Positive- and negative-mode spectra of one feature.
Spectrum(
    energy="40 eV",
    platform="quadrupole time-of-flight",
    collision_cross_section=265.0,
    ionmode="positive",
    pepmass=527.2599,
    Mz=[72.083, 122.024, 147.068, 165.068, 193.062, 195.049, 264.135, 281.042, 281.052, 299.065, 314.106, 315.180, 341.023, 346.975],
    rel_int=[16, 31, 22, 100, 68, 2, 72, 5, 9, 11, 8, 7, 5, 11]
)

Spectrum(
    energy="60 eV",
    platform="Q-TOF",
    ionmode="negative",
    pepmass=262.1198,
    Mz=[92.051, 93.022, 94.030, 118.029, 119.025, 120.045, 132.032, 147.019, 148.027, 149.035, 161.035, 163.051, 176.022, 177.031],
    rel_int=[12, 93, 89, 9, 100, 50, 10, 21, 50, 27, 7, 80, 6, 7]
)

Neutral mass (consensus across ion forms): 263.1263 from 527.2599 as [2M+H]+; 263.1271 from 262.1198 as [M-H]-
1. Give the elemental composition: C13H17N3O3
2. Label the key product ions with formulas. from the [2M+H]+ precursor, 264.135 C13H18N3O3+; 193.062 C9H9N2O3+; 165.068 C8H9N2O2+; 122.024 C6H4NO2+; 72.083 C4H10N+
3. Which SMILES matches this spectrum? CC(NC(=O)c1cncc(O)c1)C(=O)N1CCCC1
